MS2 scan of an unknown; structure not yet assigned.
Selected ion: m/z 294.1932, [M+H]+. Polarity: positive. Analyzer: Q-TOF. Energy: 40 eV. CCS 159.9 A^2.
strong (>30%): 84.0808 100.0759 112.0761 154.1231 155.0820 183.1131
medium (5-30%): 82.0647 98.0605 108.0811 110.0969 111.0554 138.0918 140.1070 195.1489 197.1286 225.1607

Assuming [M+H]+, what neutral mass results? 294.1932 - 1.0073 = 293.1859 Da.
9 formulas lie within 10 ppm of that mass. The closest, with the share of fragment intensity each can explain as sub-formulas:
C11H24FN5O3 -1.3 ppm, 56%
C14H23N5O2 +2.6 ppm, 100%
C12H28N3O3P -3.1 ppm, 52%
C9H24ClN9 +5.5 ppm, 91%
C9H21F2N9 -9.8 ppm, 61%
We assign C14H23N5O2, which fits the MS/MS peaks best (+2.6 ppm; RDBE = 6).
Going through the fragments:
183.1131 C9H15N2O2+, loss of C5H9N3
155.0820 C7H11N2O2+, loss of C7H13N3
154.1231 C9H16NO+, loss of C5H8N4O
138.0918 C8H12NO+, loss of C6H12N4O
112.0761 C6H10NO+, loss of C8H14N4O
100.0759 C5H10NO+, loss of C9H14N4O; methylene-morpholinium
84.0808 C5H10N+, loss of C9H14N4O2
Give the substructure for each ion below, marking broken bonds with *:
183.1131 *C(=O)N1CC(*)C(N2CCOCC2)C1
154.1231 *CC(C)C(C*)N1CCOCC1
138.0918 *CCC(=O)N1CC(*)C(C)C1
100.0759 *C(*)N1CCOCC1
Our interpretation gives 1-[3-methyl-4-(morpholin-4-yl)pyrrolidin-1-yl]-3-(1H-1,2,3-triazol-1-yl)propan-1-one (C14H23N5O2): CC1CN(C(=O)CCn2ccnn2)CC1N1CCOCC1
